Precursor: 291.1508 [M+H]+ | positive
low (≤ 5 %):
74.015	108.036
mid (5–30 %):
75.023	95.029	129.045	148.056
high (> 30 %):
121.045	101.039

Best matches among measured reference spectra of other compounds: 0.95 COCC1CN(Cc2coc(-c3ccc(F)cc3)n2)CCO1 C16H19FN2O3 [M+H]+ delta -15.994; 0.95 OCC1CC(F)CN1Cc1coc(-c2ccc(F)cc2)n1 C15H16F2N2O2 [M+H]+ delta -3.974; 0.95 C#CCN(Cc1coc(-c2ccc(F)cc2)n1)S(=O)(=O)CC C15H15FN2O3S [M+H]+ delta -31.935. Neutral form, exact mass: 290.1431. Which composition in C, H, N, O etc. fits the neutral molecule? C16H19FN2O2. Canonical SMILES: CC1(C)COCCN1Cc1coc(-c2ccc(F)cc2)n1. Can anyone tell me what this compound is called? 4-{[2-(4-fluorophenyl)-1,3-oxazol-4-yl]methyl}-3,3-dimethylmorpholine. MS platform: Bruker timsTOF Pro 2. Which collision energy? 60 eV. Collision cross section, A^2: 167.6.
